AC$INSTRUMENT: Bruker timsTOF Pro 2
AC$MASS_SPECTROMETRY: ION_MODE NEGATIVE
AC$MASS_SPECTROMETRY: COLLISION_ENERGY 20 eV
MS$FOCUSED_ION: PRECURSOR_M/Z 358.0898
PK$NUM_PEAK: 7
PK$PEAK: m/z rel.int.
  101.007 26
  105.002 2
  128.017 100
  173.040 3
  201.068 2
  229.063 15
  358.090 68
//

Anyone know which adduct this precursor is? [M-H]-
Mass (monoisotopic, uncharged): 359.0973
What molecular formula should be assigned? C14H21N3O4S2
Write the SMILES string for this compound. S(=O)(=O)(C1CC1)N1CCC(NC(=O)c2scnc2COC)CC1
